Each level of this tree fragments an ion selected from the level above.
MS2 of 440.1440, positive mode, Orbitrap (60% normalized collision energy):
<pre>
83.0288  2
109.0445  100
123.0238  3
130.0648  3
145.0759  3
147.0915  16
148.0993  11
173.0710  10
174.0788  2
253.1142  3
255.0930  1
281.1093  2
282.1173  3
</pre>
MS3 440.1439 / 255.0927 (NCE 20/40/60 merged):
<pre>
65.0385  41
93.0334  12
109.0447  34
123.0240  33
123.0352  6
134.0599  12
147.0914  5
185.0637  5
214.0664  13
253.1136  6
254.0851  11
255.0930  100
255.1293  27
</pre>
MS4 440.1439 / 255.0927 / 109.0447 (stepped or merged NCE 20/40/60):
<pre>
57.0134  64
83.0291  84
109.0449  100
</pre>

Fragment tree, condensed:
C23H23FN3O3S+, minus C8H11NO2S gives C15H12FN2O+, minus C8H6N2O gives C7H6F+
Adduct: [M+H]+. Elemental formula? C23H22FN3O3S. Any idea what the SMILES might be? O=C(NCc1ccc(F)cc1)Nc1ccc2c(c1)N(S(=O)(=O)c1ccccc1)CCC2.
